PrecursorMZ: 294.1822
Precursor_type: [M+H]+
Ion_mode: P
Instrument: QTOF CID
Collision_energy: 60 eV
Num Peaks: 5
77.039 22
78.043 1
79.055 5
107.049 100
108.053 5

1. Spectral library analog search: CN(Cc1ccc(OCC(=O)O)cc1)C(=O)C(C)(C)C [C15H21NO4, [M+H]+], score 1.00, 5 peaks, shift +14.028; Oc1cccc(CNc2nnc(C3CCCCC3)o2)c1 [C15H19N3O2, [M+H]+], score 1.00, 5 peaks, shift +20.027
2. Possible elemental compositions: C12H24FN3O4 (-0.5 ppm), C15H23N3O3 (+3.3 ppm), C13H20FN7 (-5.1 ppm), C15H23F4N (-5.9 ppm), C15H26ClF2N (+9.3 ppm); 14 CHNOPSFCl formulas within 10 ppm
3. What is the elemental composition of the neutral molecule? C15H23N3O3
4. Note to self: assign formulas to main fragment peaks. 107.049 C7H7O+, 79.055 C6H7+, 77.039 C6H5+
5. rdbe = 6
6. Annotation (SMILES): CN(CC(N)=O)CC(=O)NCc1ccc(OC(C)C)cc1
7. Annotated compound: 2-[(carbamoylmethyl)(methyl)amino]-N-{[4-(propan-2-yloxy)phenyl]methyl}acetamide
